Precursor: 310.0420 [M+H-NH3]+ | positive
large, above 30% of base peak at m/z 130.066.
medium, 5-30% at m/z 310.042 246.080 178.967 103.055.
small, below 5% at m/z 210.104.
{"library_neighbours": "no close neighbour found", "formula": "C13H15ClN4O2S", "smiles": "Cn1ncc(Cl)c1S(=O)(=O)NC1Cc2ccccc2C1N", "instrument": "Bruker timsTOF Pro 2", "collision_energy": "20 eV", "ccs": "171.6"}
